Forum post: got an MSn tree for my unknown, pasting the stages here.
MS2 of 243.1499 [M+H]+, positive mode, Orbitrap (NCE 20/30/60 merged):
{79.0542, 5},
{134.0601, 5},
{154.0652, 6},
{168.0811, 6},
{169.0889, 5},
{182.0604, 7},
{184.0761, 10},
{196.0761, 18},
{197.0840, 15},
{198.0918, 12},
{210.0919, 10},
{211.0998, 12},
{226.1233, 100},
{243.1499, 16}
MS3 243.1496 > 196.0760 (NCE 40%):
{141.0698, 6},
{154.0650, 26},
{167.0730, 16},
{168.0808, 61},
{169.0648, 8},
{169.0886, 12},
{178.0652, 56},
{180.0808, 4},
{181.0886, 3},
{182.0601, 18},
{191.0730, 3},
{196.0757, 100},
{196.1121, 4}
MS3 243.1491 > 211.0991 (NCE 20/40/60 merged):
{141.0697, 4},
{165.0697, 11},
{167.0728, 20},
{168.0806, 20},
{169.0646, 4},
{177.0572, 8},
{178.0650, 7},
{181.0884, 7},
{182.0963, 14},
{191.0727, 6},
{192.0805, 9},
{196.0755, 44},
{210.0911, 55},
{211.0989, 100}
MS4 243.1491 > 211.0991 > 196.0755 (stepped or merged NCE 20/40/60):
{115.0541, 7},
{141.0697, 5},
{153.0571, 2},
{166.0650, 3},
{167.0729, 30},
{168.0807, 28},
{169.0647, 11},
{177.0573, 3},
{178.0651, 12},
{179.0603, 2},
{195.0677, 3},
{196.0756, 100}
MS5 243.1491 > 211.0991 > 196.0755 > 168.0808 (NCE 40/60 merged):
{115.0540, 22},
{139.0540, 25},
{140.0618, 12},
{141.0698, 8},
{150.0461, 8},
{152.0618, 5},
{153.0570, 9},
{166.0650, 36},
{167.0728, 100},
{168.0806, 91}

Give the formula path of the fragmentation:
C15H19N2O+ -(C2H9N)-> C13H10NO+
C15H19N2O+ -(CH6N)-> C14H13NO+ -(CH3)-> C13H10NO+ -(CO)-> C12H10N+
{"formula": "C15H18N2O", "smiles": "CC=C1C2C=C(C)CC1(N)c1ccc(=O)[nH]c1C2", "name": "Huperzine A"}
